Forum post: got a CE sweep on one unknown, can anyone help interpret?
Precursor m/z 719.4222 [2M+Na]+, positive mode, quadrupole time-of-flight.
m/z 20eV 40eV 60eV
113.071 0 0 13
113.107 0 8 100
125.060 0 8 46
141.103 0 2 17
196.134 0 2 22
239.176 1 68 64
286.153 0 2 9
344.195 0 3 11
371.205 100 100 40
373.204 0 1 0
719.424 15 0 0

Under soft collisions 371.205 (C18H28N4NaO3+) leads; under hard collisions 113.107 (C6H13N2+) leads.
Fragment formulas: 371.205 C18H28N4NaO3+, 239.176 C13H23N2O2+, 196.134 C11H18NO2+, 141.103 C7H13N2O+, 125.060 C7H9O2+, 113.107 C6H13N2+. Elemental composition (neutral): C18H28N4O3. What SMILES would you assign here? CC1OCCCC1C(=O)N1CCCN(Cc2noc(C3CC3)n2)CC1. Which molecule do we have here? 1-[(5-cyclopropyl-1,2,4-oxadiazol-3-yl)methyl]-4-(2-methyloxane-3-carbonyl)-1,4-diazepane.
